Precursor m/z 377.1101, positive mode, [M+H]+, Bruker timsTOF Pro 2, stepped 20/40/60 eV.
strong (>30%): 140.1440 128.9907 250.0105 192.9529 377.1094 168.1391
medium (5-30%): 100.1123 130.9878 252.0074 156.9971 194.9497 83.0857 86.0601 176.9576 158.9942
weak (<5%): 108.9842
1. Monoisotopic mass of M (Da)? 376.1024
2. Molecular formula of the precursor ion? C16H23ClFN2O3S+
3. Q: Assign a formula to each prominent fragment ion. 250.0105 C9H10ClFNO2S+, 140.1440 C9H18N+, 128.9907 C6H3ClF+
4. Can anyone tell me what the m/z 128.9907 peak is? C6H3ClF+
5. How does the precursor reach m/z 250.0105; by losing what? C7H13NO
6. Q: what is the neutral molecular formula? C16H22ClFN2O3S
7. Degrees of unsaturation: 6
8. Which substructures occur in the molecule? amide, sulfonamide, benzene ring, aryl fluoride, aryl chloride
9. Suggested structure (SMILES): CC(C)(NS(=O)(=O)c1ccc(F)c(Cl)c1)C(=O)NCC1CCCC1
